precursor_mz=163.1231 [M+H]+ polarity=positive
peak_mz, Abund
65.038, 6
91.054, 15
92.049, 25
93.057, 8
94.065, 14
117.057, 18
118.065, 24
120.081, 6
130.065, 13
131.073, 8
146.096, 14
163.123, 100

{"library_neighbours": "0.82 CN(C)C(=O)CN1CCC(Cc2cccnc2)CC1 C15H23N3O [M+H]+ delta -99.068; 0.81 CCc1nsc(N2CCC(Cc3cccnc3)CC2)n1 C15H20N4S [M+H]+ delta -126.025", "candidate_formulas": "C10H14N2 (+0.8 ppm)", "formula": "C10H14N2", "precursor_ion": "C10H15N2+", "smiles": "C1CCCC(c2cccnc2)N1", "name": "3-(piperidin-2-yl)pyridine", "instrument": "Orbitrap ID-X", "collision_energy": "NCE 20/45/60 merged"}
